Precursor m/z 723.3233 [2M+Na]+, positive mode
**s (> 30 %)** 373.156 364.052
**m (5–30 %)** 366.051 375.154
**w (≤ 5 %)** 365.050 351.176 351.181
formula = C18H26N2O3S
fragments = 373.156 C18H26N2NaO3S+
instrument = Bruker timsTOF Pro 2
collision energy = 40 eV
ccs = 261.5
